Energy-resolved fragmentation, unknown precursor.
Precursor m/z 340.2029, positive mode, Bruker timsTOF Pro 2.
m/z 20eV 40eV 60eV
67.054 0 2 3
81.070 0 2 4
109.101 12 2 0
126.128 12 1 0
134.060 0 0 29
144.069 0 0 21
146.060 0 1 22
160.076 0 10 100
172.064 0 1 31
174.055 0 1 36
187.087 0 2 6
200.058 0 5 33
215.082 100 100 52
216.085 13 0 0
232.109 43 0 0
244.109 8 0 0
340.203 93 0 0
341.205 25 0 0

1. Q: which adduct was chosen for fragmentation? [M+H-H2O]+
2. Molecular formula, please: C20H27N3O3
3. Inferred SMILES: OC(C(C)C)C1(CNC(=O)c2nc(-c3cccc(OC)c3)[nH]c2C)CC1
